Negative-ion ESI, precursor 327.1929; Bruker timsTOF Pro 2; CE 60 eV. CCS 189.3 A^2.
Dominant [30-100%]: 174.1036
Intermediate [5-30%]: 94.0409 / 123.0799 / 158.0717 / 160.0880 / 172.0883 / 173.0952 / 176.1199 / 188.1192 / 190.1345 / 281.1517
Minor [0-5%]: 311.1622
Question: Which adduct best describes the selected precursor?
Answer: [M-H]-
Question: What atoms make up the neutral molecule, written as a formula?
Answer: C17H24N6O
Question: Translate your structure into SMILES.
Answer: CC(C)c1n[nH]c(C2CN(c3nccc(CO)n3)CC2C2CC2)n1
